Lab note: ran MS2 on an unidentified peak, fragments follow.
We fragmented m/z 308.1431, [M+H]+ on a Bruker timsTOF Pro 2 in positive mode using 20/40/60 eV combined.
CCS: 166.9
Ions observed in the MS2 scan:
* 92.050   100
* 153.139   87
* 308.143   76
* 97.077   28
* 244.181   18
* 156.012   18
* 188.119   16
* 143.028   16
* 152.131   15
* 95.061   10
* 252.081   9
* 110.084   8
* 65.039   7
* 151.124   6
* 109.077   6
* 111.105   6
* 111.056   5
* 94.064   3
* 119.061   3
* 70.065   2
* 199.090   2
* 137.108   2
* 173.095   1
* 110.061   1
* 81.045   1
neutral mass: 307.1354
formula: C15H21N3O2S
rdbe: 7
groups: pyridine; imidazole
smiles: Cc1nc(S(=O)(=O)Cc2ccccn2)n(CC(C)C)c1C
